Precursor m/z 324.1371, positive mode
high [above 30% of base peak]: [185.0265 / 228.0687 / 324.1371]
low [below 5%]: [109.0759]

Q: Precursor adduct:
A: [M+H]+
Q: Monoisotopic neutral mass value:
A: 323.1304
Q: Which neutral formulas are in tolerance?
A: C13H23FNO5P (+0.1 ppm), C14H23ClFNO4 (-0.4 ppm), C15H21N3O3S (-1.7 ppm), C12H19F2N3O5 (+1.7 ppm), C16H22NO4P (+3.6 ppm); 19 CHNOPSFCl formulas within 5 ppm
Q: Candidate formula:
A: C15H21N3O3S
Q: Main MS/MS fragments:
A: 228.0687 C10H14NO3S+, 185.0265 C8H9O3S+
Q: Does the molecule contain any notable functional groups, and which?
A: sulfonamide; benzene ring; pyrazole
Q: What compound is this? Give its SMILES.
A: CCOc1ccc(S(=O)(=O)N(C)Cc2cnn(CC)c2)cc1
Q: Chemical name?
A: 4-ethoxy-N-[(1-ethyl-1H-pyrazol-4-yl)methyl]-N-methylbenzenesulfonamide
Q: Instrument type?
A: Orbitrap ID-X
Q: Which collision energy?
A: NCE 20
